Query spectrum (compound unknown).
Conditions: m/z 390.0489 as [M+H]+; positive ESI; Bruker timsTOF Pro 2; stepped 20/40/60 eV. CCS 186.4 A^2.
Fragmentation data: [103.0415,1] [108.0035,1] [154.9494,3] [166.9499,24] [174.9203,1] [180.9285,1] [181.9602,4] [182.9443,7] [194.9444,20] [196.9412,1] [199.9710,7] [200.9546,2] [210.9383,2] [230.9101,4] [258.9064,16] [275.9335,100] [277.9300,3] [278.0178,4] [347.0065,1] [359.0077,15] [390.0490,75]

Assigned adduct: [M+H]+. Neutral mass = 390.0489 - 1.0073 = 389.0416 Da.
The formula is C14H20BrN3O3S (+1.9 ppm, RDBE 6).
Formulas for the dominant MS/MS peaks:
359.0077 C13H16BrN2O3S+, loss of methylamine (CH5N)
278.0178 C13H13BrNO+, loss of CH8N2O2S
275.9335 C8H7BrNO3S+, loss of C6H14N2
258.9064 C8H4BrO3S+, loss of C6H17N3
230.9101 C7H4BrO2S+, loss of C7H17N3O
194.9444 C8H4BrO+, loss of C6H17N3O2S
181.9602 C7H5BrN+, loss of C7H16N2O3S
166.9499 C7H4Br+, loss of C7H17N3O3S
Matched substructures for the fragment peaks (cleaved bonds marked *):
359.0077 *C1CCN(C(=O)c2cc(Br)cc(S(N)(=O)=O)c2C)CC1
278.0178 *c1cc(Br)cc(C(=O)N2CCC(*)CC2)c1C
275.9335 *C(=O)c1cc(Br)cc(S(N)(=O)=O)c1C
258.9064 *C(=O)c1cc(Br)cc(S(*)(=O)=O)c1C
Compound: 5-bromo-2-methyl-3-[4-(methylamino)piperidine-1-carbonyl]benzene-1-sulfonamide. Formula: C14H20BrN3O3S. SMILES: CNC1CCN(C(=O)c2cc(Br)cc(S(N)(=O)=O)c2C)CC1.
